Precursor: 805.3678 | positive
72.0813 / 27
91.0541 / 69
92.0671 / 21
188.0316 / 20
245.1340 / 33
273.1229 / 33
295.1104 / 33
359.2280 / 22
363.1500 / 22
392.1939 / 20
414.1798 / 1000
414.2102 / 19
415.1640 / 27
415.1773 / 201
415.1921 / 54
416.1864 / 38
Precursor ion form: [2M+Na]+. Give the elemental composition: C23H25N3O3. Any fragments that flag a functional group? 91.0541 = benzyl/tropylium. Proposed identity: 1-benzyl-N-[3-methyl-4-(2-oxopyrrolidin-1-yl)phenyl]-5-oxopyrrolidine-3-carboxamide. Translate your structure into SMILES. C1C(=O)N(Cc2ccccc2)CC1C(=O)Nc1ccc(N2CCCC2=O)c(C)c1. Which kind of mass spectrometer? Bruker timsTOF Pro 2. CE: 60 eV. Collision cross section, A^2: 222.9.
